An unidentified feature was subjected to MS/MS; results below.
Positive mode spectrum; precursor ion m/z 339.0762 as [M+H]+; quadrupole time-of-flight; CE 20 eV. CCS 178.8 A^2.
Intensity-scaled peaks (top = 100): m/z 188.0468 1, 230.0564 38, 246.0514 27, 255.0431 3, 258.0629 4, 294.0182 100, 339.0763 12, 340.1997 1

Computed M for [M+H]+: 339.0762 - 1.0073 = 338.0689
Elemental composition C13H14N4O5S (+1.3 ppm, RDBE 9), picked from 112 formulas within 10 ppm.
The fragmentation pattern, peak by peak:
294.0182 C11H8N3O5S+, loss of dimethylamine or ethylamine (C2H7N)
230.0564 C11H8N3O3+, loss of C2H7NO2S
Putative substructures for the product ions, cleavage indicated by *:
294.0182 *S(=O)(=O)c1ccc2c(c1)oc(=O)n2Cc1noc(C)n1
230.0564 *c1ccc2c(c1)oc(=O)n2Cc1noc(C)n1
Verdict: N,N-dimethyl-3-[(5-methyl-1,2,4-oxadiazol-3-yl)methyl]-2-oxo-2,3-dihydro-1,3-benzoxazole-6-sulfonamide, formula C13H14N4O5S, SMILES Cc1nc(Cn2c(=O)oc3cc(S(=O)(=O)N(C)C)ccc32)no1.
